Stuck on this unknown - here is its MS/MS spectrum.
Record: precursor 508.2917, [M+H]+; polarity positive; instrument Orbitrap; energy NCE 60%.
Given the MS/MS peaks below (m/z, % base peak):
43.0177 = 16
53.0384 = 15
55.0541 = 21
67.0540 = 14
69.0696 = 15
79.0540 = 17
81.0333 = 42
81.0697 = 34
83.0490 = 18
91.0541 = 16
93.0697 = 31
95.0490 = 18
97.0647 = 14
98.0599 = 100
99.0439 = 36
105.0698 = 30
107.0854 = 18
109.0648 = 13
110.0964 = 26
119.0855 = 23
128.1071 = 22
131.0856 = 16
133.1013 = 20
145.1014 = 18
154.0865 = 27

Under [M+H]+, neutral M equals 508.2917 - 1.0073 = 507.2844 Da.
Taking C27H41NO8 from the 72 candidates at 5 ppm (+2.4 ppm error, RDBE 8).
Subformula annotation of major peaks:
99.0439 C5H7O2+, loss of C22H35NO6
98.0599 C5H8NO+, loss of C22H34O7
93.0697 C7H9+, loss of C20H33NO8
81.0697 C6H9+, loss of C21H33NO8
81.0333 C5H5O+, loss of C22H37NO7
What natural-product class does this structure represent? Fatty acids; Fatty amides; N-acyl amines
All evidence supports C27H41NO8 with the connectivity CC(=O)OC(C)C=CC(=O)NC1CC(C)C(CC=C(C)C=CC2OC(C)(O)CC3(CO3)C2O)OC1C.
